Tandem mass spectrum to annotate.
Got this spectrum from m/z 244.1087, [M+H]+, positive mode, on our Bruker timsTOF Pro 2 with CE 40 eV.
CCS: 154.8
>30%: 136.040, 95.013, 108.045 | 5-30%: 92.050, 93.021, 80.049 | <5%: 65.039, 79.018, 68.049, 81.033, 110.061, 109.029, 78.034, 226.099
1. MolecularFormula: C13H13N3O2
2. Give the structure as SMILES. O=C(Nc1cc(C)ccn1)c1ccc(OC)nc1
